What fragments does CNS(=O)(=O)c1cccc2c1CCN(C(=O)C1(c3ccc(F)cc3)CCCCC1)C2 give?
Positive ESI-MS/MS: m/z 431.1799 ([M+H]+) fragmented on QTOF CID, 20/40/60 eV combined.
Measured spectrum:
| mz | Rel. Int. | annotation |
| ---: | ---: | ---: |
| 103.055 | 7 | C8H7+ |
| 109.046 | 33 | C7H6F+ |
| 115.055 | 3 | C9H7+ |
| 117.071 | 3 |  |
| 177.109 | 10 | C12H14F+ |
| 197.077 | 4 |  |
| 211.092 | 4 |  |
| 431.182 | 100 | C23H28FN2O3S+ |
CCS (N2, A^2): 196.7
